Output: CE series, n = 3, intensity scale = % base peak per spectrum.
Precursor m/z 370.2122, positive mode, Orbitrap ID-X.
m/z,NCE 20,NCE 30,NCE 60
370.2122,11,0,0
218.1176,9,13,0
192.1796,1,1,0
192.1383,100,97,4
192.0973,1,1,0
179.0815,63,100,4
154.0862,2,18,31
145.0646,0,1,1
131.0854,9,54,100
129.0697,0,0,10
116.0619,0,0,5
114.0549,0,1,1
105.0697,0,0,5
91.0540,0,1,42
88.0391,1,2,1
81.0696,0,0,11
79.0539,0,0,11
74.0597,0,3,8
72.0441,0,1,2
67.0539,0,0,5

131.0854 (C10H11+) becomes the base peak at high energy, while 192.1383 (C12H18NO+) holds that role at low energy.
Question: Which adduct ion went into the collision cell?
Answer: [M+H]+
Question: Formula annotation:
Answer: C21H27N3O3
Question: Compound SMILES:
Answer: O=C(NCc1noc2c1CCCC2)N1CCOC(CCc2ccccc2)C1
